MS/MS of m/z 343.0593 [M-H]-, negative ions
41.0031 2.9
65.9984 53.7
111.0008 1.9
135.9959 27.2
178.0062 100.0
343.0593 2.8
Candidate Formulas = C10H13F4N4O3P (+1.3 ppm), C13H19ClF2O4S (+1.5 ppm), C9H18ClFN6OS2 (+2.8 ppm), C16H13ClN4O3 (-3.0 ppm); 60 CHNOPSFCl formulas within 5 ppm
Formula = C16H13ClN4O3
Precursor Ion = C16H12ClN4O3-
Fragments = 178.0062 C9H5ClNO-, 65.9984 C3NO-
Smiles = Cn1nc(C(=O)NCc2cc(-c3ccc(Cl)cc3)on2)ccc1=O
Instrument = Orbitrap ID-X, MSn scans merged into one pseudo-MS2
Collision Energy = merged NCE 15/20/40/60
